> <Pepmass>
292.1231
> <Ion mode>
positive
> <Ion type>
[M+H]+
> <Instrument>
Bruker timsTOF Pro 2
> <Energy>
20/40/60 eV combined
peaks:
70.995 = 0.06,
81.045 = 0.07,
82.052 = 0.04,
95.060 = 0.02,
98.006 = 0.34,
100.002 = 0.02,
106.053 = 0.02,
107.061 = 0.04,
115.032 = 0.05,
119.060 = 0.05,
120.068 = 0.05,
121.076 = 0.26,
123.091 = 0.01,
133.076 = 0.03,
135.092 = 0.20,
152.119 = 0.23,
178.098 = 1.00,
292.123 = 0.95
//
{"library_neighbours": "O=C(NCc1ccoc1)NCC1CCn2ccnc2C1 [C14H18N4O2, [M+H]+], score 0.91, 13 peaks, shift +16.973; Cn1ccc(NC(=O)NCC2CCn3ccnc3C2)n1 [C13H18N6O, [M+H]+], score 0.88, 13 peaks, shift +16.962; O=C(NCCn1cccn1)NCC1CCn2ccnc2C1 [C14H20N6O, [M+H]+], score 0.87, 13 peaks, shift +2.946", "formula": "C13H17N5OS", "smiles": "O=C(NCc1cscn1)NCC1CCn2ccnc2C1"}
